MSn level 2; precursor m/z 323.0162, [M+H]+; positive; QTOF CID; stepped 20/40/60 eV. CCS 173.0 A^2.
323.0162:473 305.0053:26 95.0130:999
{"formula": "C13H10N2O4S2", "precursor_ion": "C13H11N2O4S2+", "fragments": "95.0130 C5H3O2+", "rdbe": "10", "smiles": "C(=O)(Nc1nc2ccc(S(C)(=O)=O)cc2s1)c1ccco1", "name": "N-(6-methanesulfonyl-1,3-benzothiazol-2-yl)furan-2-carboxamide"}
